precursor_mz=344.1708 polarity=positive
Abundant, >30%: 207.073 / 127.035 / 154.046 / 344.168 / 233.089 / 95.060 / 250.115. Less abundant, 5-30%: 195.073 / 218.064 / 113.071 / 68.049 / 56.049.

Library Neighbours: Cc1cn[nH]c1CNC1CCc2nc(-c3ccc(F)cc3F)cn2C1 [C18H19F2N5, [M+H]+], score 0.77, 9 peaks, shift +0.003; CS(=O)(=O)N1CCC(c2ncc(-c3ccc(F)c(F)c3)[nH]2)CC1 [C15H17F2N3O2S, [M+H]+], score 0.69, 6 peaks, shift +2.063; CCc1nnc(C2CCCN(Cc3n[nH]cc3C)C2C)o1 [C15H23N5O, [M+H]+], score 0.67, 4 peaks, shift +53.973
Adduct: [M+H]+
Neutral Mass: 343.1644
Formula: C17H21N5O3
Instrument: Orbitrap ID-X, MSn scans merged into one pseudo-MS2
Collision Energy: merged NCE 20/40/45/60
